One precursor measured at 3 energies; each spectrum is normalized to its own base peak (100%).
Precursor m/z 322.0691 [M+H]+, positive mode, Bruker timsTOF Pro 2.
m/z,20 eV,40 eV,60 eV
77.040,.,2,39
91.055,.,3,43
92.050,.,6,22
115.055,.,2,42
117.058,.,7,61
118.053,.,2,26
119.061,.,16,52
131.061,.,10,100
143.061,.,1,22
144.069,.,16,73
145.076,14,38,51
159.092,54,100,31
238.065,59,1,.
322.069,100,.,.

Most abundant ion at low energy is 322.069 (C14H16N3O2S2+); at high energy it is 131.061 (C8H7N2+).
Question: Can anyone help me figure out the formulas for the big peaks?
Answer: 238.065 C10H12N3O2S+, 159.092 C10H11N2+, 145.076 C9H9N2+, 144.069 C9H8N2+, 143.061 C9H7N2+, 131.061 C8H7N2+, 119.061 C7H7N2+, 118.053 C7H6N2+
Question: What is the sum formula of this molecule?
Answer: C14H15N3O2S2
Question: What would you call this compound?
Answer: N-[2-(1-methyl-1H-indazol-3-yl)ethyl]thiophene-2-sulfonamide
Question: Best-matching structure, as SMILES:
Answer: Cn1nc(CCNS(=O)(=O)c2cccs2)c2ccccc21
